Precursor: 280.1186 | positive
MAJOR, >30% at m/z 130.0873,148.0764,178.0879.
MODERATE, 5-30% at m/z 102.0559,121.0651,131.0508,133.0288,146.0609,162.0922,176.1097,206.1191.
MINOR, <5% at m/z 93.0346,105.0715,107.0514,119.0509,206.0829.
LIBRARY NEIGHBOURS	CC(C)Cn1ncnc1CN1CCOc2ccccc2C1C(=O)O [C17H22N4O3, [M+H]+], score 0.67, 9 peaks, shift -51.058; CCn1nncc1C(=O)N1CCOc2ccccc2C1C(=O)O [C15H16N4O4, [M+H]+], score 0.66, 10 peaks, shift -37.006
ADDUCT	[M+H]+
CANDIDATE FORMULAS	C7H14F5N5O (-1.9 ppm), C14H17NO5 (+2.3 ppm), C7H15ClFN9 (-3.5 ppm), C9H18ClN5O3 (+5.4 ppm), C11H21NO5S (-9.7 ppm); 19 CHNOPSFCl formulas within 10 ppm
FORMULA	C14H17NO5
FRAGMENTS	178.0879 C10H12NO2+, 176.1097 C11H14NO+, 148.0764 C9H10NO+, 131.0508 C9H7O+, 130.0873 C6H12NO2+
SMILES	CCOCC(=O)N1CCOc2ccccc2C1C(=O)O
INSTRUMENT	Bruker timsTOF Pro 2
COLLISION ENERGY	40 eV
CCS	160.7
